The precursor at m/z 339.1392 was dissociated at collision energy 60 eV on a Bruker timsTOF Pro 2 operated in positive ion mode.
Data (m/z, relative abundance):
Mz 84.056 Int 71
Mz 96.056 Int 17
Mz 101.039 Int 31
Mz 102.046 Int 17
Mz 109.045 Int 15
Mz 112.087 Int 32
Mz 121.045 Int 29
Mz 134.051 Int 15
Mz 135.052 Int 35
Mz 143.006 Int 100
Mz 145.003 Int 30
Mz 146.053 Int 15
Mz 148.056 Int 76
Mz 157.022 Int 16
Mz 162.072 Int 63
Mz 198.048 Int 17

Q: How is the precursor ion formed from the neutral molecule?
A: [M+H]+
Q: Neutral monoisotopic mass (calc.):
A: 338.1310
Q: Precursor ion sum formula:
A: C16H21ClFN4O+
Q: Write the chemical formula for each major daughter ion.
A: 198.048 C10H10ClFN+; 162.072 C10H9FN+; 148.056 C9H7FN+; 143.006 C7H5ClF+; 121.045 C8H6F+; 112.087 C5H10N3+; 101.039 C8H5+; 84.056 C3H6N3+
Q: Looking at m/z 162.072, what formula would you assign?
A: C10H9FN+
Q: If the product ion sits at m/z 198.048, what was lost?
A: C6H11N3O
Q: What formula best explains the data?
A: C16H20ClFN4O
Q: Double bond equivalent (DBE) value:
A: 8
Q: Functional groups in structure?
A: tertiary amine, benzene ring, morpholine, aryl fluoride, aryl chloride
Q: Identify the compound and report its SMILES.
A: CCn1nnc(C)c1CN1CCOC(c2ccc(F)cc2Cl)C1
